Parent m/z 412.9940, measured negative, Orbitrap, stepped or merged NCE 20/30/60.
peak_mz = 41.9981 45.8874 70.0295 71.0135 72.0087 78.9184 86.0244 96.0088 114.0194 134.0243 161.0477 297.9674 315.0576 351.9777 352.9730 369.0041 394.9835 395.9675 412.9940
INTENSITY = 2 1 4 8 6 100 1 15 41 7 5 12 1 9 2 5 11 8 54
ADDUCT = [M-H]-
FORMULA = C16H13BrF2N2O4
GROUPS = carboxylic acid, amide, primary amine, benzene ring, aryl fluoride, aryl bromide
SMILES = NC(CC(=O)Nc1ccc(Oc2cc(F)c(F)cc2Br)cc1)C(=O)O
